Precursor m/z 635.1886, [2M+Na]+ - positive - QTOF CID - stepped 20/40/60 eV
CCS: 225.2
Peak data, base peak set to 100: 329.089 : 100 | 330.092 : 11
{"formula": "C13H14F4N2O2", "precursor_ion": "C26H28F8N4NaO4+"}
